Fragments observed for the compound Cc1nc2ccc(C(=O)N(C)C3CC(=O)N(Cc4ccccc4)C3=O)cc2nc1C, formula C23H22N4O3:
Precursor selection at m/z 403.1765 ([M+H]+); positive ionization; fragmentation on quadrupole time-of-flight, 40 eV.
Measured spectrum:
91.0548,32;110.0244,53;157.0768,209;159.0924,74;185.0718,1000;216.1136,56
